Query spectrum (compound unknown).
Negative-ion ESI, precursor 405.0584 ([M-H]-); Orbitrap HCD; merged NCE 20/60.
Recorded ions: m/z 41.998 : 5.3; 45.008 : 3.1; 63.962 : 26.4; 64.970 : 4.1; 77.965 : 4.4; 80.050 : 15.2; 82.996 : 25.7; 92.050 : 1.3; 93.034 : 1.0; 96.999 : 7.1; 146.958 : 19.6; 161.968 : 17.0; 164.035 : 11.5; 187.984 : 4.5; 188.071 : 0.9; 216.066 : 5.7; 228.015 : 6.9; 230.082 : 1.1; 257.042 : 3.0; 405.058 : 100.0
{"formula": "C18H18N2O5S2", "groups": "amide, sulfonamide, benzene ring, piperidine, pyrrolidine, thiophene", "smiles": "O=C(c1ccc2c(c1)OCO2)N1CC2CC1CC2NS(=O)(=O)c1cccs1"}
